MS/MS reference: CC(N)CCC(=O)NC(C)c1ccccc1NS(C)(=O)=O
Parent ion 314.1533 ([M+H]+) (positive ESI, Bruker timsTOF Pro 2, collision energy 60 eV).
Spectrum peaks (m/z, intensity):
LOW (up to 5%) at m/z 83.050 [C5H7O+].
MID (5 to 30%) at m/z 91.055 [C7H7+]	100.077 [C5H10NO+]	104.050	117.058 [C8H7N+].
HIGH (over 30%) at m/z 118.066 [C8H8N+]	119.073 [C8H9N+].
CCS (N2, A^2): 166.2
